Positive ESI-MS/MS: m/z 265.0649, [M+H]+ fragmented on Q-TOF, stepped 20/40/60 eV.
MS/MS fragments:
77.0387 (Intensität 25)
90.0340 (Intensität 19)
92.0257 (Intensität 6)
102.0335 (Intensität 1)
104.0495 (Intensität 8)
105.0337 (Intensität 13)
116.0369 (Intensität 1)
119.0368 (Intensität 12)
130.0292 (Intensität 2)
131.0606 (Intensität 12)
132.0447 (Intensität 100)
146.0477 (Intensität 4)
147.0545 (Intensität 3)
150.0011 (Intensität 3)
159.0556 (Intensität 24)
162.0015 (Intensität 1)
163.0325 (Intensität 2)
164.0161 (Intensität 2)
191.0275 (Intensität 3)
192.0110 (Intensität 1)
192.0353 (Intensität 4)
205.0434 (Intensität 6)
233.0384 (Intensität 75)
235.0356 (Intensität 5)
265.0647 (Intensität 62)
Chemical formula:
C12H12N2O3S
Assigned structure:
COC(=O)CSc1nc2ccccc2c(=O)n1C
